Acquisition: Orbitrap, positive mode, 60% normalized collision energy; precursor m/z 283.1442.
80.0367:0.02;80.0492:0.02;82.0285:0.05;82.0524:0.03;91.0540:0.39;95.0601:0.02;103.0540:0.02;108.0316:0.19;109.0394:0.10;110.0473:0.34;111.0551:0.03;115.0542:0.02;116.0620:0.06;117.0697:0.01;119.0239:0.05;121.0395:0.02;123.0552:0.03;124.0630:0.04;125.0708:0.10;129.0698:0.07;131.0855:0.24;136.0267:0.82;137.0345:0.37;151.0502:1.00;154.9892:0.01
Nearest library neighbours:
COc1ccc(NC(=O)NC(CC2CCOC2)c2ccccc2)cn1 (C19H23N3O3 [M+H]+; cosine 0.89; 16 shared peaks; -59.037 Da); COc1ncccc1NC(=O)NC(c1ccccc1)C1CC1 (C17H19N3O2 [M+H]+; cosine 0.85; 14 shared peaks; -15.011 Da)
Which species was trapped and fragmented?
[M+H]+
Formulas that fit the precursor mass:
C17H18N2O2 (+0.3 ppm), C9H22N4O4S (+2.6 ppm), C14H19FN2O3 (-3.7 ppm); 12 CHNOPSFCl formulas within 5 ppm
Formula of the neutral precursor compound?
C17H18N2O2
Major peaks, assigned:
151.0502 C7H7N2O2+; 136.0267 C6H4N2O2+; 91.0540 C7H7+
What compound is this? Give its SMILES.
COc1ccc(NC(=O)C(c2ccccc2)C2CC2)cn1
